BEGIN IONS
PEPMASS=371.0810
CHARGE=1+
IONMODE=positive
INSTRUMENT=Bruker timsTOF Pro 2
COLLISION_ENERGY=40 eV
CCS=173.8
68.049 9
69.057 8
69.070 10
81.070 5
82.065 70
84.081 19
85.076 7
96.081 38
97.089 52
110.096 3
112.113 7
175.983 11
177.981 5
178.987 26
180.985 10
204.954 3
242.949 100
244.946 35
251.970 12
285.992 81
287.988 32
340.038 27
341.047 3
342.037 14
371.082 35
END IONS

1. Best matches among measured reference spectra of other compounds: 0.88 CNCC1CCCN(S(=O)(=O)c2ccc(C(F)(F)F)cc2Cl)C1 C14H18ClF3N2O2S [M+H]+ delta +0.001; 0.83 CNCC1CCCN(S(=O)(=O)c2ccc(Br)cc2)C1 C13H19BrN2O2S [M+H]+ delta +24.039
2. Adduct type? [M+H]+
3. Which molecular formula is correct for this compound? C14H18ClF3N2O2S
4. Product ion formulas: 285.992 C9H8ClF3NO2S+; 242.949 C7H3ClF3O2S+; 97.089 C6H11N+; 96.081 C6H10N+; 82.065 C5H8N+
5. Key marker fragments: 84.081 = tetrahydropyridinium (piperidine type)
6. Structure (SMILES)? CNCC1CCCN(S(=O)(=O)c2ccc(Cl)cc2C(F)(F)F)C1
